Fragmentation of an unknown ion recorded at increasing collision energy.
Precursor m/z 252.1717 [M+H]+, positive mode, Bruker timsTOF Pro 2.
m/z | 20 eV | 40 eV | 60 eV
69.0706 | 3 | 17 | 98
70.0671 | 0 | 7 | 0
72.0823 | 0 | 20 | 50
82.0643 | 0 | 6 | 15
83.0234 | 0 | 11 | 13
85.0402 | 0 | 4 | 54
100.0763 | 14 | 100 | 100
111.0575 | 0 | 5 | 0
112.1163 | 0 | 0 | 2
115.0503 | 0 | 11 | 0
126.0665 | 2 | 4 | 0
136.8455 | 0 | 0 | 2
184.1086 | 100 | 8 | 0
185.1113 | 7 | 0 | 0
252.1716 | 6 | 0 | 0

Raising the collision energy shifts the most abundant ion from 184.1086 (C8H14N3O2+) to 100.0763 (C5H10NO+).
{"formula": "C13H21N3O2", "smiles": "CC(C)=CCN1CC(C)OC(c2nc(C)no2)C1"}
